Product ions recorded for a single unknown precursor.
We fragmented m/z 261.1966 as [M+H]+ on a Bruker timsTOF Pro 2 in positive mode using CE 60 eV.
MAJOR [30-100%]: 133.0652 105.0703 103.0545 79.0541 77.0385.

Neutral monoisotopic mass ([M+H]+): 261.1966 - 1.0073 = 260.1893 Da
A 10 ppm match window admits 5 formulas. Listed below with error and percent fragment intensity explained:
C16H24N2O +1.8 ppm, 100%
C14H29O2P -4.6 ppm, 0%
C9H21FN8 +7.7 ppm, 36%
Top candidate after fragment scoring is C16H24N2O at +1.8 ppm with RDBE 6.
Main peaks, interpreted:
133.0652 C9H9O+, loss of C7H16N2
105.0703 C8H9+, loss of C8H16N2O
103.0545 C8H7+, loss of C8H18N2O
79.0541 C6H7+, loss of C10H18N2O
77.0385 C6H5+, loss of C10H20N2O; phenyl
Record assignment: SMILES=CCc1ccc(C(=O)N2CCCC(C(C)N)C2)cc1; formula=C16H24N2O
